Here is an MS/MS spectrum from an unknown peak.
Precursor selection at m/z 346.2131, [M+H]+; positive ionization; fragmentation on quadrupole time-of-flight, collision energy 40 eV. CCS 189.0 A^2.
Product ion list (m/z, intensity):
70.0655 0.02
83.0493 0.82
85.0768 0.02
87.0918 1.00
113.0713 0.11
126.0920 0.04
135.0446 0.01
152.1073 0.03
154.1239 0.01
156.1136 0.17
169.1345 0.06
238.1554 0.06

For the [M+H]+ case the neutral comes to 346.2131 - 1.0073 = 345.2058 Da.
Got 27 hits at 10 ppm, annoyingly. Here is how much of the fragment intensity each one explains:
C12H27N9OS -0.3 ppm, 100%
C19H27N3O3 +1.7 ppm, 100%
C15H23N9O +9.5 ppm, 100%
Both C19H27N3O3 and C15H23N9O account for the product ions equally. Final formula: C19H27N3O3 (+1.7 ppm, RDBE 8).
Going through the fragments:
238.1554 C12H20N3O2+, loss of C7H8O
169.1345 C9H17N2O+, loss of C10H11NO2
156.1136 C7H14N3O+, loss of C12H14O2
126.0920 C7H12NO+, loss of C12H16N2O2
113.0713 C5H9N2O+, loss of C14H19NO2
87.0918 C4H11N2+, loss of C15H17NO3
83.0493 C5H7O+, loss of C14H21N3O2
Fragment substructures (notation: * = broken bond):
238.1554 *CCNC(=O)N1CCN(C(=O)C2CC2C)CC1
169.1345 *N1CCN(C(=O)C2CC2C)CC1
156.1136 *CCNC(=O)N1CCN(*)CC1
87.0918 *N1CCN(*)CC1
With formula C19H27N3O3, the structure that explains the spectrum is Cc1ccc(OCCNC(=O)N2CCN(C(=O)C3CC3C)CC2)cc1.
